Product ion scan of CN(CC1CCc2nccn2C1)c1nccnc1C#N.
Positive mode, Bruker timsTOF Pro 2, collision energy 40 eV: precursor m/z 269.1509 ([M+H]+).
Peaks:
strong (>30%): 121.077 [C7H9N2+] 147.067 [C7H7N4+]
medium (5-30%): 81.045 [C4H5N2+] 106.040 [C5H4N3+] 107.061 [C6H7N2+] 119.061 [C7H7N2+] 120.068 [C7H8N2+] 132.043 [C6H4N4+] 133.076 [C8H9N2+] 135.092 [C8H11N2+] 187.098 [C10H11N4+] 269.151 [C14H17N6+]
CCS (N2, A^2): 158.8
